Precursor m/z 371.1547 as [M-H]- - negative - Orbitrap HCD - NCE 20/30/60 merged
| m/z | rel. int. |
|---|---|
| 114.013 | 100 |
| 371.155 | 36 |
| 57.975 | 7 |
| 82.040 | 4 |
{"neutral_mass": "372.1620", "formula": "C19H24N4O2S", "precursor_ion": "C19H23N4O2S-", "fragments": "114.013 C3H4N3S-", "smiles": "Oc1c(C(c2cccc(C)c2)N2CC(C)OC(C)C2)sc2nc(C)nn12"}
